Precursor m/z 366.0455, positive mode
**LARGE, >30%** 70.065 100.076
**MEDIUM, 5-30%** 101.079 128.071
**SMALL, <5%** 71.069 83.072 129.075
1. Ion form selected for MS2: [M+H]+
2. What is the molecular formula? C15H16BrN3O3
3. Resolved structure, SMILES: O=C(O)C1CCCN1Cc1nc(Cc2cccc(Br)c2)no1
4. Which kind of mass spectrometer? Bruker timsTOF Pro 2
5. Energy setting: 60 eV
6. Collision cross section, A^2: 171.0
